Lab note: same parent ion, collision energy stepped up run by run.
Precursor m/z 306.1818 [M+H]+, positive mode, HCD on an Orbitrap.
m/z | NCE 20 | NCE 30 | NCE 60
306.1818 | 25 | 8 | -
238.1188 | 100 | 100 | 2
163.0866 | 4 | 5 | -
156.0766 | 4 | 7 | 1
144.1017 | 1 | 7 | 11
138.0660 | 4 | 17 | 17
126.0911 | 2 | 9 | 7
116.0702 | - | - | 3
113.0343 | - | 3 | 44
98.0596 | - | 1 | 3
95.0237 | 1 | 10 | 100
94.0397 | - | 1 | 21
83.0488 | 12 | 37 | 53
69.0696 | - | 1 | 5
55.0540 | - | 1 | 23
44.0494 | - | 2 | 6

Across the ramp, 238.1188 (C11H16N3O3+) is the base peak at the low end and 95.0237 (C4H3N2O+) at the high end.
Q: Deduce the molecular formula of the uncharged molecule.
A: C16H23N3O3
Q: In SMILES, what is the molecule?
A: C1CCCC1n1nccc1C(=O)N1CCOCC12CCOC2
